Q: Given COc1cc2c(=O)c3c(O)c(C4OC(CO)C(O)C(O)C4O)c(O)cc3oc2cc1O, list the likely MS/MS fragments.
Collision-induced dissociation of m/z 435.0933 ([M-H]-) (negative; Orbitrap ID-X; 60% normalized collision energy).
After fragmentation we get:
mass/charge  height [%]  Ion
244.0376  3  C13H8O5-
258.0169  4  C13H6O6-
259.0247  6  C13H7O6-
271.0250  12  C14H7O6-
272.0328  100  C14H8O6-
287.0200  3  C14H7O7-
299.0199  3  C15H7O7-
300.0279  3  C15H8O7-
315.0519  3  C16H11O7-
